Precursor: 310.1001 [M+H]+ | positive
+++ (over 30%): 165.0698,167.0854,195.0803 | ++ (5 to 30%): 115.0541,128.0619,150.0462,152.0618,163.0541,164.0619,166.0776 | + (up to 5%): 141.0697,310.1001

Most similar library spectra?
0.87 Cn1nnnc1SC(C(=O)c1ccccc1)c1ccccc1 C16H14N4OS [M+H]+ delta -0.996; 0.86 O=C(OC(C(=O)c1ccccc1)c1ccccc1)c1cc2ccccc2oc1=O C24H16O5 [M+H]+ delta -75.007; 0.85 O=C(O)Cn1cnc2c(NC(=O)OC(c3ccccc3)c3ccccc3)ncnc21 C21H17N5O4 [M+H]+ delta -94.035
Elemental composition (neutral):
C17H15N3OS
What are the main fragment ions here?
195.0803 C14H11O+; 167.0854 C13H11+; 165.0698 C13H9+; 164.0619 C13H8+; 152.0618 C12H8+
Identify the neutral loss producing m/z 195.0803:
C3H5N3S
Equivalents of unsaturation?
12
Connectivity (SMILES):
Cn1cnnc1SCc1ccc(C(=O)c2ccccc2)cc1
Annotated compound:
(4-{[(4-methyl-4H-1,2,4-triazol-3-yl)sulfanyl]methyl}phenyl)(phenyl)methanone
MS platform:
Orbitrap ID-X, MSn scans merged into one pseudo-MS2
Collision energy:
merged NCE 20/30/40/60
